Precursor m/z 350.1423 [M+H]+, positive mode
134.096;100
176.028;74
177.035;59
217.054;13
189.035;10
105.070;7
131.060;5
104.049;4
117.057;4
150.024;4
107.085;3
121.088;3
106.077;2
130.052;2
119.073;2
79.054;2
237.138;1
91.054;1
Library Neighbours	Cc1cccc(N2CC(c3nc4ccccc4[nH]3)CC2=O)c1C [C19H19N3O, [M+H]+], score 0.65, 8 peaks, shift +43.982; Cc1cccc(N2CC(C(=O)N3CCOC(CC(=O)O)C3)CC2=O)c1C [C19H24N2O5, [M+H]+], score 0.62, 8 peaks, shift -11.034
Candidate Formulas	C10H19N7O7 (+1.2 ppm), C19H19N5S (-3.1 ppm), C9H24ClN5O7 (-4.0 ppm), C11H26ClFN3O4P (+4.8 ppm); 32 CHNOPSFCl formulas within 5 ppm
Formula	C19H19N5S
Fragments	177.035 C8H7N3S+, 176.028 C8H6N3S+, 134.096 C9H12N+
Groups	aniline nitrogen, nitrile, thioether, benzene ring
Smiles	Cc1ccc(NCc2nnc(SCC#N)n2-c2ccccc2)c(C)c1
Instrument	Orbitrap ID-X
Collision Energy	60% (normalized)
